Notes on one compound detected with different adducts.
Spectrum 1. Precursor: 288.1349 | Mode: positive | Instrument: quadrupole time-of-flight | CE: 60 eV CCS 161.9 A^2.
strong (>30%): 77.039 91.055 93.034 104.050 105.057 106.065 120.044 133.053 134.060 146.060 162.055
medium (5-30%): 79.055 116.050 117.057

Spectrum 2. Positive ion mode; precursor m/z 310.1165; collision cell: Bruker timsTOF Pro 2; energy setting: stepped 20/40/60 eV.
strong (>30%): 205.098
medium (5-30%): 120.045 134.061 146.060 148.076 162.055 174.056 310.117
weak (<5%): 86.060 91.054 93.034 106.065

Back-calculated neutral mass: 287.1276 from 288.1349 as [M+H]+; 287.1273 from 310.1165 as [M+Na]+.
Q: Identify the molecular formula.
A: C15H17N3O3
Q: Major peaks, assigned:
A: from the [M+Na]+ precursor, 205.098 C11H13N2O2+, 174.056 C10H8NO2+, 148.076 C9H10NO+, 134.061 C8H8NO+, 120.045 C7H6NO+
Q: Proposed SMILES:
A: CNC(=O)C1CN(Cc2cc(C)on2)c2ccccc2O1
